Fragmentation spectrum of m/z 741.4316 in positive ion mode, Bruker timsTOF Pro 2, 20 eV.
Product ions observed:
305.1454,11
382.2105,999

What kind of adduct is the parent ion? [2M+Na]+. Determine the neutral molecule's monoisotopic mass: 359.2209. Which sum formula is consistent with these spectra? C20H29N3O3. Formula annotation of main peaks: 382.2105 C20H29N3NaO3+.
